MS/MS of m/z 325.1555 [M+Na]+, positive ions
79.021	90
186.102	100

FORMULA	C14H26N2O3S
PRECURSOR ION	C14H26N2NaO3S+
FRAGMENTS	186.102 C11H15NaO+
SMILES	CC1(C)C(C(=O)NCC2CCN(S(C)(=O)=O)C2)C1(C)C
INSTRUMENT	Orbitrap ID-X
COLLISION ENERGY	NCE 45
